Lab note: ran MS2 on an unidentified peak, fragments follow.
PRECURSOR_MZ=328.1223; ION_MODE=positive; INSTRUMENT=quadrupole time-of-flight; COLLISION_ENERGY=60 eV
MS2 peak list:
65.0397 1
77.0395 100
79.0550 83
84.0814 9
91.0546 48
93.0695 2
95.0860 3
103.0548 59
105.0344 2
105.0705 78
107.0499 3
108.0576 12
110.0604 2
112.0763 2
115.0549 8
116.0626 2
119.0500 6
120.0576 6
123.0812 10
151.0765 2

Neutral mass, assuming [M+H]+: 328.1223 - 1.0073 = 327.1150 Da.
How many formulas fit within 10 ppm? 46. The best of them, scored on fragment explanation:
C16H17N5OS -1.1 ppm, 100%
C10H16F3N5O4 -1.3 ppm, 100%
C15H21NO5S +3.0 ppm, 100%
Product-ion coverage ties C15H21NO5S with C16H17N5OS; formula assigned as C15H21NO5S (+3.0 ppm, RDBE 6).
MS2 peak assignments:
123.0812 C8H11O+, loss of C7H11NO4S
120.0576 C8H8O+, loss of C7H14NO4S
119.0500 C8H7O+, loss of C7H15NO4S
115.0549 C9H7+, loss of C6H15NO5S
105.0705 C8H9+, loss of C7H13NO5S
103.0548 C8H7+, loss of C7H15NO5S
91.0546 C7H7+, loss of C8H15NO5S
84.0814 C5H10N+, loss of C10H12O5S
77.0395 C6H5+, loss of C9H17NO5S; phenyl
The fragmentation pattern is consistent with COc1cc(C)cc(C)c1S(=O)(=O)N(C)C1CC(C(=O)O)C1, formula C15H21NO5S.
